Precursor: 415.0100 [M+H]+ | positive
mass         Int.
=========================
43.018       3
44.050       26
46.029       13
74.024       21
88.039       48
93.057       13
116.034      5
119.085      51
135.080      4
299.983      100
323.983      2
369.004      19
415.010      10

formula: C16H13BrF2N2O4
fragments: 299.983 C12H9BrF2NO+; 88.039 C3H6NO2+; 44.050 C2H6N+
smiles: NC(CC(=O)Nc1ccc(Oc2cc(F)c(F)cc2Br)cc1)C(=O)O
instrument: Orbitrap ID-X
collision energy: NCE 20%
